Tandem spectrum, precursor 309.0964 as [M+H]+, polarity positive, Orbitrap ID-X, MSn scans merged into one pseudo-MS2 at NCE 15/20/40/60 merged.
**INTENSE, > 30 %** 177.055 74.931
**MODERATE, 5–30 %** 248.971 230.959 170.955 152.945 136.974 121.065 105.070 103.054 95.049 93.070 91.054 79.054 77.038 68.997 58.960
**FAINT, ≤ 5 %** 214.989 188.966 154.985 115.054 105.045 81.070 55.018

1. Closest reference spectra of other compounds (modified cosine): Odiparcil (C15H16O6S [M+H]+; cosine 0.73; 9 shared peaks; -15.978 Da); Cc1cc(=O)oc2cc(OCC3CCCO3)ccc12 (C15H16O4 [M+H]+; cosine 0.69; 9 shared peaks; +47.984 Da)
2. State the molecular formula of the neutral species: C15H16O7
3. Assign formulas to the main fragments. 177.055 C10H9O3+, 103.054 C8H7+, 77.038 C6H5+, 68.997 C3HO2+
4. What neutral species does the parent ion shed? C5H8O4 (an anhydropentose) to 177.055
5. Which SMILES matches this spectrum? Cc1cc(=O)oc2cc(OC3OCC(O)C(O)C3O)ccc12
